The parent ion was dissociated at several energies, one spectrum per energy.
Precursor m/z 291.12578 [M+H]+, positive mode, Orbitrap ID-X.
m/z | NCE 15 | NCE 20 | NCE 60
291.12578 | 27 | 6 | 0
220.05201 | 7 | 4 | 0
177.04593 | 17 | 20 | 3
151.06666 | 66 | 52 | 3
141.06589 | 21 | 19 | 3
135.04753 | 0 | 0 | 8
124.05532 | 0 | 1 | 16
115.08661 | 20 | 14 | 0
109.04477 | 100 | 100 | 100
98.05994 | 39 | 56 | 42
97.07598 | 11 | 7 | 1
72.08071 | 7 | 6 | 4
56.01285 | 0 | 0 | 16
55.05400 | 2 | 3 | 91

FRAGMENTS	177.04593 C9H6FN2O+; 151.06666 C8H8FN2+; 115.08661 C5H11N2O+; 109.04477 C7H6F+; 98.05994 C5H8NO+; 97.07598 C5H9N2+; 56.01285 C2H2NO+; 55.05400 C4H7+
FORMULA	C14H15FN4O2
SMILES	O=C(Nc1nc(Cc2ccc(F)cc2)no1)N1CCCC1
